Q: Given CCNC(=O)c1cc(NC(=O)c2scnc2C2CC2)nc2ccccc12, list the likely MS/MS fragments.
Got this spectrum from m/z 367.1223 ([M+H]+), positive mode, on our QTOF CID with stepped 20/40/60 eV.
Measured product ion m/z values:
mz = 80.050, i = 4; mz = 97.011, i = 52; mz = 98.010, i = 5; mz = 124.022, i = 49; mz = 126.038, i = 8; mz = 128.050, i = 4; mz = 152.017, i = 29; mz = 217.099, i = 2; mz = 242.093, i = 6; mz = 322.065, i = 3; mz = 349.113, i = 3; mz = 367.123, i = 100
CCS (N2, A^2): 191.4
